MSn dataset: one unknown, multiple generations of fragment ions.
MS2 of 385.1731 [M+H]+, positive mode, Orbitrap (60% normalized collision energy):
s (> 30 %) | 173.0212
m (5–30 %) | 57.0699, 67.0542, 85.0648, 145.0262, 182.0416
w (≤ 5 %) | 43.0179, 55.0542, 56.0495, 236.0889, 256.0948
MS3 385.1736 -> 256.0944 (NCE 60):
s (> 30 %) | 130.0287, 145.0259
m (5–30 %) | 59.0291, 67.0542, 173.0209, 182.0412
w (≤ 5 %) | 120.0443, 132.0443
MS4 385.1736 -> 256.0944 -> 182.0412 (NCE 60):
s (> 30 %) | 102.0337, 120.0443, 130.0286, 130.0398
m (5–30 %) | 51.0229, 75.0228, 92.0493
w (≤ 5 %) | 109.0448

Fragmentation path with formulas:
C19H24F3N2O3+ -(C6H11NO2)-> C13H13F3NO+ -(C4H7F)-> C9H6F2NO+
Formula: C19H23F3N2O3
Smiles: O=C(NC1CCN(C(=O)c2ccccc2C(F)(F)F)CC1)C1CCOCC1
